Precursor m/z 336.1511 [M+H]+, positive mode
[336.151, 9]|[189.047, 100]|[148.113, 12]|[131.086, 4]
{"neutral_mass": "335.1434", "formula": "C20H18FN3O", "smiles": "O=C(NC1CC1Cc1ccccc1)c1c[nH]nc1-c1ccc(F)cc1", "instrument": "Bruker timsTOF Pro 2", "collision_energy": "20 eV", "ccs": "178.6"}
